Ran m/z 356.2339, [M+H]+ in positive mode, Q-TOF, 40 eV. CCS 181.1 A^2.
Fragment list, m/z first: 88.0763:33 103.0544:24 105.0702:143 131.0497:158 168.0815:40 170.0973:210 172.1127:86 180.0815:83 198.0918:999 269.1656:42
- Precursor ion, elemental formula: C21H30N3O2+
- Interpret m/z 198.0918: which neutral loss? C8H18N2O
- What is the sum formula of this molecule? C21H29N3O2
- Structure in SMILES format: CC(C)(CNC(=O)c1cccn1CCc1ccccc1)N1CCOCC1
